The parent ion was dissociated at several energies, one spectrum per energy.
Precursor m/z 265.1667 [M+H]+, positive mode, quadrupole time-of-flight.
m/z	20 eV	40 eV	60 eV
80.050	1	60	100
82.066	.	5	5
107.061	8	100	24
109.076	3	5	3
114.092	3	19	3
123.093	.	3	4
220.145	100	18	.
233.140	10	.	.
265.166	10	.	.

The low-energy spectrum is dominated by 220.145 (C12H18N3O+), the high-energy spectrum by 80.050 (C5H6N+).
Interpreted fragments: 233.140 C12H17N4O+; 220.145 C12H18N3O+; 114.092 C6H12NO+; 107.061 C6H7N2+; 80.050 C5H6N+. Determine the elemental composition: C13H20N4O2. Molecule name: 2-(methoxymethyl)-1-[(2-methylpyrimidin-5-yl)methyl]pyrrolidine-2-carboxamide. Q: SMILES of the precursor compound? n1cc(CN2CCCC2(COC)C(N)=O)cnc1C.
